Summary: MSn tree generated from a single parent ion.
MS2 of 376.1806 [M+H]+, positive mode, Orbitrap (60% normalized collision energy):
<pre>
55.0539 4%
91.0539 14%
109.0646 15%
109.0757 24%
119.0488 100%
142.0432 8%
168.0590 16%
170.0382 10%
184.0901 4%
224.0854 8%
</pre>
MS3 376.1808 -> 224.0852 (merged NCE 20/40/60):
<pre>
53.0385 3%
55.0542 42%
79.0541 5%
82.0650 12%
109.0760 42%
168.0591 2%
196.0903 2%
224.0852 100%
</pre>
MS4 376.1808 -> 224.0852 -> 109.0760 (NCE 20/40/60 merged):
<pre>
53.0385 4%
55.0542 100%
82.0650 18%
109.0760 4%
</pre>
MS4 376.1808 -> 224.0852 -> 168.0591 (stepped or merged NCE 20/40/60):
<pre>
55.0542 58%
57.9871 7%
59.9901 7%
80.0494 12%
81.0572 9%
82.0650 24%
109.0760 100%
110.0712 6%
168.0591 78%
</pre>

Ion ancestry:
C18H26N5O2S+ -(C8H12N2O)-> C10H14N3OS+
Identify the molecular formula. C18H25N5O2S
Proposed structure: CCn1c(SCC(N)=O)nnc1C(NC(=O)c1cccc(C)c1)C(C)C
